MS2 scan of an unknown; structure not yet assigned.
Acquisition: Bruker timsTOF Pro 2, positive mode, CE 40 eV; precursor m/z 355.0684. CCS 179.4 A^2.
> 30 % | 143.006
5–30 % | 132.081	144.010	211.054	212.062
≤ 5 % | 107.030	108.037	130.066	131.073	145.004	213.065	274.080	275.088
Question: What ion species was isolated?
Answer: [M+H]+
Question: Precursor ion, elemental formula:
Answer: C16H17ClFN2O2S+
Question: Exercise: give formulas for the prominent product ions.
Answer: 211.054 C9H11N2O2S+; 143.006 C7H5ClF+
Question: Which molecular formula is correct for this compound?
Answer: C16H16ClFN2O2S
Question: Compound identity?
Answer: 1-[(4-chloro-3-fluorophenyl)methyl]-1,2,3,4-tetrahydroquinoline-7-sulfonamide
Question: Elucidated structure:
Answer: NS(=O)(=O)c1ccc2c(c1)N(Cc1ccc(Cl)c(F)c1)CCC2
